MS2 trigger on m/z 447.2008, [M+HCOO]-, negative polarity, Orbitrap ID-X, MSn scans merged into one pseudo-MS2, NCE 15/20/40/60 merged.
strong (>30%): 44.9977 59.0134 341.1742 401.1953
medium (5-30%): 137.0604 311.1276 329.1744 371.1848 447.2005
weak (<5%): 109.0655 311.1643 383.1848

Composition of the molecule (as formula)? C23H30O6. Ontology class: Lipids and lipid-like molecules > Steroids and steroid derivatives > Pregnane steroids. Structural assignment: C1CC2C3CCC4=CC(=O)CCC4(C)C3C(=O)CC2(C)C1(O)C(=O)COC(C)=O. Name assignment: Cortisone acetate.
